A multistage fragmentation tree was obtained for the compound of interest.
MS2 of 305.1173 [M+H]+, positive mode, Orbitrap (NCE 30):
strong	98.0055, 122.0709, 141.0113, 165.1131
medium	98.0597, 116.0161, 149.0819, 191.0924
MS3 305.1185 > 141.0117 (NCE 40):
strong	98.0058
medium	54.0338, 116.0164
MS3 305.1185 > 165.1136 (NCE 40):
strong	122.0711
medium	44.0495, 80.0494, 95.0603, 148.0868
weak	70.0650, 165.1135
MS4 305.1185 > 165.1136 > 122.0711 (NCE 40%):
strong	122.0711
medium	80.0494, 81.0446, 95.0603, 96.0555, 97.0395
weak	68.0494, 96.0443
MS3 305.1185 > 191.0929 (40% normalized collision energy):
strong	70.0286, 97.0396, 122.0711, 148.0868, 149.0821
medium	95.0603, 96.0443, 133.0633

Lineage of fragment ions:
C13H17N6OS+ -(C8H12N4)-> C5H5N2OS+
C13H17N6OS+ -(C5H4N2OS)-> C8H13N4+ -(C2H5N)-> C6H8N3+
C13H17N6OS+ -(C4H6N2S)-> C9H11N4O+
What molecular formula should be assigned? C13H16N6OS. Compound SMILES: O=C(NCc1nccs1)N1CCN(c2ncccn2)CC1.
